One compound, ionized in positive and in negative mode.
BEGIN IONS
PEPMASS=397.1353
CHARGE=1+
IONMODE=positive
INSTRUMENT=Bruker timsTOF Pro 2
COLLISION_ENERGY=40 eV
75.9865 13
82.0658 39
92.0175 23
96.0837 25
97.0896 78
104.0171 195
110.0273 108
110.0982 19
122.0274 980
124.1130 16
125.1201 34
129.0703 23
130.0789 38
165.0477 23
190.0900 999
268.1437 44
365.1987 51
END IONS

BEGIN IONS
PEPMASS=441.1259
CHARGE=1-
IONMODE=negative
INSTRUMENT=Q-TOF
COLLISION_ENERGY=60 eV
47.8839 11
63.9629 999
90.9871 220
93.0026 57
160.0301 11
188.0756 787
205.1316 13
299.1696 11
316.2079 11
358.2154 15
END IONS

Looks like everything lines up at 396.1280 from 397.1353 as [M+H]+; 396.1277 from 441.1259 as [M+HCOO]- neutral.
Formula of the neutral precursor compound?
C19H25ClN2O3S
Interpreted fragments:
from the [M+H]+ precursor, 190.0900 C8H16NO2S+; 122.0274 C3H8NO2S+; 104.0171 C3H6NOS+; 97.0896 C6H11N+; 82.0658 C5H8N+
Structure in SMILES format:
O=C(NC1CC(c2ccccc2Cl)C1)N1CCC2(CCC2)S(=O)(=O)CC1
